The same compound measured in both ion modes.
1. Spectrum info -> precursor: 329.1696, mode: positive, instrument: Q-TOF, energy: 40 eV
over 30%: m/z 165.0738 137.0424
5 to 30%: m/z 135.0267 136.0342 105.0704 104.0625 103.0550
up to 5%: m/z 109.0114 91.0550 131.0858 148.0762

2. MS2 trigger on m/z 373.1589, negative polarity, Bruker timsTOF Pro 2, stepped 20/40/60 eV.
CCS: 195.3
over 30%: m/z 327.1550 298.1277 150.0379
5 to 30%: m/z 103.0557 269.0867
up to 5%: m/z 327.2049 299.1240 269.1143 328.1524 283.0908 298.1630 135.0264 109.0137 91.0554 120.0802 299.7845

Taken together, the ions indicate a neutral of 328.1623 from 329.1696 as [M+H]+; 328.1607 from 373.1589 as [M+HCOO]-.
{"formula": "C19H24N2OS", "fragments": "from the [M+HCOO]- precursor, 327.1550 C19H23N2OS-, 298.1277 C18H20NOS-, 269.0867 C16H15NOS-, 150.0379 C8H8NS-, 103.0557 C8H7-", "smiles": "C(N)C(C(=O)NC(C)c1ccc(SCC)cc1)c1ccccc1"}
